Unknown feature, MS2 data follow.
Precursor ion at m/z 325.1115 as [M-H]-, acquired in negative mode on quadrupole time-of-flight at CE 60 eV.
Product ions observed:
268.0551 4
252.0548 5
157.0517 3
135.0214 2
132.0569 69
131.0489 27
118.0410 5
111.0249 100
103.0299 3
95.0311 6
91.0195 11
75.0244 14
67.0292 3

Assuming [M-H]-, what neutral mass results? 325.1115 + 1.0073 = 326.1188 Da.
Taking C17H15FN4O2 from the 55 candidates at 10 ppm (+2.7 ppm error, RDBE 12).
Assigned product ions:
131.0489 C9H7O-, loss of C8H7FN4O
111.0249 C6H4FO-, loss of C11H10N4O
95.0311 C6H4F-, loss of C11H10N4O2
75.0244 C6H3-, loss of C11H11FN4O2
67.0292 C3H3N2-, loss of C14H11FN2O2
Fragment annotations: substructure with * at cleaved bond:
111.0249 *Oc1c(*)cccc1F
95.0311 *c1cccc(F)c1*
67.0292 *n1cccn1
The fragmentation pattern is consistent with CCOc1c(F)cccc1C(=O)Nc1cnccc1-n1cccn1, formula C17H15FN4O2.
